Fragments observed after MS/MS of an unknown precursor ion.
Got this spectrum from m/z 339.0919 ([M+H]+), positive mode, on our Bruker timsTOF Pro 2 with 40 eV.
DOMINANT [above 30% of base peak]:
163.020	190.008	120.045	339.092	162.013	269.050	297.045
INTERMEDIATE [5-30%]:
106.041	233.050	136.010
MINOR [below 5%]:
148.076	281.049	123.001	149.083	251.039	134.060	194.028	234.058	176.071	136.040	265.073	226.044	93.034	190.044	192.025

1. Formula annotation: C17H14N4O2S
2. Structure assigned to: 3-methyl-4-[2-(pyrimidin-2-yl)-1,3-thiazole-5-carbonyl]-3,4-dihydro-2H-1,4-benzoxazine
3. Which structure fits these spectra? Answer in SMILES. CC1COc2ccccc2N1C(=O)c1cnc(-c2ncccn2)s1
